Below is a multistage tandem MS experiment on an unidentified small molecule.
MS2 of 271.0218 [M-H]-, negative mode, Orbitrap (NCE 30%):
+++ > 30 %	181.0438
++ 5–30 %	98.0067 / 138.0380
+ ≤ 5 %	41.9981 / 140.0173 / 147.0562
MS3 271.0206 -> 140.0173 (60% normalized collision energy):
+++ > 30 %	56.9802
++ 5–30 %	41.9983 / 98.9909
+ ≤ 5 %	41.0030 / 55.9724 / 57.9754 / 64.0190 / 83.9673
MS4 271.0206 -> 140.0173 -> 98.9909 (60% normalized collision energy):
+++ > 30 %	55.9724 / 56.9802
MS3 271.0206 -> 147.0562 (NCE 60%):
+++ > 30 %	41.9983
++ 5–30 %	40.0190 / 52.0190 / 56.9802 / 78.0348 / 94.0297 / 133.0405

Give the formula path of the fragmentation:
C10H11N2O3S2- -(C4H5NO2S)-> C6H6NOS- -(C2H3N)-> C4H3OS-
Q: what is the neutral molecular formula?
C10H12N2O3S2
Top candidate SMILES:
C1CC(NC(=O)c2csc(C)n2)(C(=O)O)CS1
